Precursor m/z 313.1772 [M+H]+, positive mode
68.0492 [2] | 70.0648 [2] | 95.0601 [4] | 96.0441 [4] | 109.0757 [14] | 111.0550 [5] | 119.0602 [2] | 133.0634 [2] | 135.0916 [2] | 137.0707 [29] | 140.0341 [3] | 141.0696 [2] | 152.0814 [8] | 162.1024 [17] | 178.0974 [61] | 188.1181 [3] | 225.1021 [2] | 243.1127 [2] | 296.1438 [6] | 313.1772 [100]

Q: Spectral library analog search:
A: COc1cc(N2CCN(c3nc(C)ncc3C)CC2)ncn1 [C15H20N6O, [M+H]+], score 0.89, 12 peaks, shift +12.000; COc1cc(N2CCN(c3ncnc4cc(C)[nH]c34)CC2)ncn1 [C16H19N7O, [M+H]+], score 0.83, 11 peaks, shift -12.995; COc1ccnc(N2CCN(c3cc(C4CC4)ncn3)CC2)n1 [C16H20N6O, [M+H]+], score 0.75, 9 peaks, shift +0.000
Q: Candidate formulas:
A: C16H20N6O (+0.2 ppm), C8H22ClFN10 (-0.7 ppm), C16H28N2S2 (+1.7 ppm); 15 CHNOPSFCl formulas within 5 ppm
Q: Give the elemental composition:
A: C16H20N6O
Q: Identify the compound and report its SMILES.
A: COc1cc(N2CCN(c3ccnc(C4CC4)n3)CC2)ncn1
Q: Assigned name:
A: 2-Cyclopropyl-4-[4-(6-methoxypyrimidin-4-yl)piperazin-1-yl]pyrimidine
Q: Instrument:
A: Orbitrap ID-X
Q: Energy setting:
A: merged NCE 20/45/60
